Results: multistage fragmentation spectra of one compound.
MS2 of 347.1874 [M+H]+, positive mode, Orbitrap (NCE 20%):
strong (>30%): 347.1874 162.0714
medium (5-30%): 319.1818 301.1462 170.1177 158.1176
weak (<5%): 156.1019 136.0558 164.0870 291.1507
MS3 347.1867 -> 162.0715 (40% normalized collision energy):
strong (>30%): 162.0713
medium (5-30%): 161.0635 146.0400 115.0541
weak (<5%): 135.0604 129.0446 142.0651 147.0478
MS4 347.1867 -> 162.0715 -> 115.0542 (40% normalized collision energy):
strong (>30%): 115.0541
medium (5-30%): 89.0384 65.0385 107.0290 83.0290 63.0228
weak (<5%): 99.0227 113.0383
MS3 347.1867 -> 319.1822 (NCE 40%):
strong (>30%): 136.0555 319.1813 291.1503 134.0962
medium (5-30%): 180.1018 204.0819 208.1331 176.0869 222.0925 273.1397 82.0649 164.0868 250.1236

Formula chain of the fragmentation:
C18H24FN4O2+ -(N2)-> C18H24FN2O2+
FORMULA: C18H23FN4O2
NAME: ETHYL 1-{[1-(4-FLUOROPHENYL)-5-METHYL-1H-1,2,3-TRIAZOL-4-YL]METHYL}PIPERIDINE-4-CARBOXYLATE
SMILES: CCOC(=O)C1CCN(Cc2nnn(-c3ccc(F)cc3)c2C)CC1
